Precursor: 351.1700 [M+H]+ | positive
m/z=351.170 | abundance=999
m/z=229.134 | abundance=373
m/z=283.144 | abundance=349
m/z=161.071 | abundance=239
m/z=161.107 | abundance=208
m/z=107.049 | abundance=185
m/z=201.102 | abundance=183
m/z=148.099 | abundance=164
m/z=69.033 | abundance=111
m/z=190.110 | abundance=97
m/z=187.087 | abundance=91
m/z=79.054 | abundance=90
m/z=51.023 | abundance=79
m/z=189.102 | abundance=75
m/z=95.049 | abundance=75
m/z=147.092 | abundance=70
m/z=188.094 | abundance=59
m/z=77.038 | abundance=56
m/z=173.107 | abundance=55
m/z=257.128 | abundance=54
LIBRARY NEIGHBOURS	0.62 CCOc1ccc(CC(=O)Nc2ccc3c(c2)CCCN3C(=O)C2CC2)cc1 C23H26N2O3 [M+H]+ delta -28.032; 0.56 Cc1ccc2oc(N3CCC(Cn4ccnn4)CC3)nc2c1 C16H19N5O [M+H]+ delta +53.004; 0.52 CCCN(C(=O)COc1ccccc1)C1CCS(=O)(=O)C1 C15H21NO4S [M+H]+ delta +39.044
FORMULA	C21H22N2O3
SMILES	O=C(COc1ccccc1)Nc1ccc2c(c1)N(C(=O)C1CC1)CCC2
INSTRUMENT	Orbitrap ID-X, MSn scans merged into one pseudo-MS2
COLLISION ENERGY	NCE 20/30/40/60 merged
